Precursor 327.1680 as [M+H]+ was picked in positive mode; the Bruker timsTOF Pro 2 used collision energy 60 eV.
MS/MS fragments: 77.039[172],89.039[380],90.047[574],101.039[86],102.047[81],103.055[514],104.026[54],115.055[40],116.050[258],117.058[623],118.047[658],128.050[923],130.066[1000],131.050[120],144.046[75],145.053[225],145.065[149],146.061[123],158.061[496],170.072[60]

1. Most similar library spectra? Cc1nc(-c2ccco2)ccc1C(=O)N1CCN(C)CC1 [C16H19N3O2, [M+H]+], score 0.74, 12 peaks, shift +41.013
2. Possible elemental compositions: C15H18N8O (+1.1 ppm), C12H19FN8O2 (-2.4 ppm), C14H23ClN6O (-4.5 ppm); 39 CHNOPSFCl formulas within 10 ppm
3. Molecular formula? C15H18N8O
4. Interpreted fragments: 89.039 C7H5+; 77.039 C6H5+
5. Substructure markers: 77.039 = phenyl
6. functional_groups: amide, benzene ring
7. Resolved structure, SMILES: CC(C)CN(Cc1nnn[nH]1)C(=O)c1ccc(-n2ccnn2)cc1
8. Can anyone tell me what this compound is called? N-(2-methylpropyl)-N-[(1H-1,2,3,4-tetrazol-5-yl)methyl]-4-(1H-1,2,3-triazol-1-yl)benzamide
